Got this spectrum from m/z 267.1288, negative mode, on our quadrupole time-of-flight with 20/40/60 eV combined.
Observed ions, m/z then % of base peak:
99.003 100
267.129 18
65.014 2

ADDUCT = [M-H]-
FORMULA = C12H20N4OS
PRECURSOR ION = C12H19N4OS-
SMILES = CC1CCCCN1CCNC(=O)Nc1nccs1
NAME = 1-[2-(2-methylpiperidin-1-yl)ethyl]-3-(1,3-thiazol-2-yl)urea
